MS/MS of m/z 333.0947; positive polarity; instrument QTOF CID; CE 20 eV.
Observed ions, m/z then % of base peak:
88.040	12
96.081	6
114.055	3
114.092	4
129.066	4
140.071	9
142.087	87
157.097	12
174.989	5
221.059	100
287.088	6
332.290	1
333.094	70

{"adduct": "[M+H]+", "precursor_ion": "C13H21N2O4S2+", "formula": "C13H20N2O4S2", "smiles": "Cc1cc(C)c(S(=O)(=O)NC2CCN(CC(=O)O)CC2)s1"}
